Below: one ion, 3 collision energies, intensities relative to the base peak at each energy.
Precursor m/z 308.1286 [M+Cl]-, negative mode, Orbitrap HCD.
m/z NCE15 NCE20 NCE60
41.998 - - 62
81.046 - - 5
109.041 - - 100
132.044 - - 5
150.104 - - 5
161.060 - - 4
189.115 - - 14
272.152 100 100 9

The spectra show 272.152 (C14H18N5O-) as the strongest signal at low energy, with 109.041 (C5H5N2O-) taking its place at high energy.
Main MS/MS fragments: 272.152 C14H18N5O-, 109.041 C5H5N2O-, 41.998 CNO-
What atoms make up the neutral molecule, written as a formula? C14H19N5O
Proposed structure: Cc1cc(=O)[nH]c(CNc2cc(CC(C)C)ncn2)n1
